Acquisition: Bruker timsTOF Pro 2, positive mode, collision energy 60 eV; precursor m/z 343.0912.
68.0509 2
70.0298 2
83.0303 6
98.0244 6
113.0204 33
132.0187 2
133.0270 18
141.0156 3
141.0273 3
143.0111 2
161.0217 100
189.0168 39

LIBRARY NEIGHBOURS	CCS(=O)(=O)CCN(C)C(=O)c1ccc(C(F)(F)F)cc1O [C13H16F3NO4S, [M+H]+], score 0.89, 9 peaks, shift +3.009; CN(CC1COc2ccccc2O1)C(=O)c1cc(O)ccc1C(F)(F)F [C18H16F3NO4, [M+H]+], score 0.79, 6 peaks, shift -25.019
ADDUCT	[M+H]+
NEUTRAL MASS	342.0827
FORMULA	C15H13F3N2O4
SMILES	O=C1CC(N(C(=O)c2ccc(C(F)(F)F)cc2O)C2CC2)C(=O)N1
